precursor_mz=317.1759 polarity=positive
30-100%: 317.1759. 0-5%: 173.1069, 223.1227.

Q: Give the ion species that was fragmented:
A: [M+H]+
Q: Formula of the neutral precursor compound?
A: C20H20N4
Q: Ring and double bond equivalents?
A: 13
Q: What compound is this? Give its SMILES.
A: c1ccc(N2CC3CCN(c4nccc5ccccc45)C3C2)nc1
Q: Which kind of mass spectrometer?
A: Orbitrap ID-X
Q: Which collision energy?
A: 20% (normalized)
